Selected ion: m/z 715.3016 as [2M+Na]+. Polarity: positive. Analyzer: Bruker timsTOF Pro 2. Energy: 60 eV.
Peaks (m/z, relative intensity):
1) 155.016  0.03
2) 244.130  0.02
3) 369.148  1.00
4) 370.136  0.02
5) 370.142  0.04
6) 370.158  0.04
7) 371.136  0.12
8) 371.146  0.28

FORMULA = C18H23ClN4O
SMILES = CCN(CCC1CC1)C(=O)Nc1cnn(Cc2ccc(Cl)cc2)c1
NAME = 1-{1-[(4-chlorophenyl)methyl]-1H-pyrazol-4-yl}-3-(2-cyclopropylethyl)-3-ethylurea
